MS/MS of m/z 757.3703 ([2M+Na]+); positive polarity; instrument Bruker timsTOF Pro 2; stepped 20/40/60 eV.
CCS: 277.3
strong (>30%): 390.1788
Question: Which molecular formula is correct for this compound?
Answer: C21H25N3O3
Question: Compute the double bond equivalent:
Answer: 11
